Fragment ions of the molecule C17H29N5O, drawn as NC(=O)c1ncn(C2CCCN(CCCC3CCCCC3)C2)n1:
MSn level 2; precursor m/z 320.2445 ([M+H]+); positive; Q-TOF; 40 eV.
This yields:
208.2063 999 C14H26N+
250.2285 613
84.0814 256 C5H10N+
98.0970 203 C6H12N+
83.0863 59 C6H11+
320.2448 37 C17H30N5O+
81.0707 21 C6H9+
69.0707 20 C5H9+
CCS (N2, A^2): 183.8
